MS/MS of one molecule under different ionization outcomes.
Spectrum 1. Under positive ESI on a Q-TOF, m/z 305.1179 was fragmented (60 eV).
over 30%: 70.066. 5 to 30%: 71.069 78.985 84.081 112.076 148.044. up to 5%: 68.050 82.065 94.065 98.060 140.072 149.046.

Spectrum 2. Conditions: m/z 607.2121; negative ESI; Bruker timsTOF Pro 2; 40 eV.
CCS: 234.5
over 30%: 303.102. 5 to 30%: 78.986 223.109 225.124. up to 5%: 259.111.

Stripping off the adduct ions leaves 304.1106 from 305.1179 as [M+H]+; 304.1097 from 607.2121 as [2M-H]-.
Question: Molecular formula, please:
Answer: C12H20N2O5S
Question: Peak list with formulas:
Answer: from the [M+H]+ precursor, 148.044 C5H10NO2S+; 112.076 C6H10NO+; 84.081 C5H10N+; 78.985 CH3O2S+; 70.066 C4H8N+
Question: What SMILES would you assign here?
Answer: CS(=O)(=O)N1CCCC1C(=O)N1CCCC(C(=O)O)C1
